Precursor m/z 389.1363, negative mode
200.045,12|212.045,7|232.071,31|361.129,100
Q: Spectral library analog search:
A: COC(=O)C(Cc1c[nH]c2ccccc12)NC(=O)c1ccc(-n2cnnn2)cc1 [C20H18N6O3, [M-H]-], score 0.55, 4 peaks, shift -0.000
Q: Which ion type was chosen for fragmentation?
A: [M-H]-
Q: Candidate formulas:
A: C20H18N6O3 (-1.2 ppm), C15H21F3N6OS (-3.6 ppm), C11H26N4O9S (+3.9 ppm), C16H27Cl2F3N2O (-4.3 ppm), C12H25ClF2N6O2S (+5.0 ppm); 72 CHNOPSFCl formulas within 5 ppm
Q: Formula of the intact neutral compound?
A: C20H18N6O3
Q: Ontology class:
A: Benzene and substituted derivatives / Benzoic acids and derivatives
Q: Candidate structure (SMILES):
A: COC(=O)C(Cc1c[nH]c2ccccc12)NC(=O)c1cccc(-n2cnnn2)c1
Q: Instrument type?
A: Orbitrap ID-X
Q: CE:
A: NCE 15
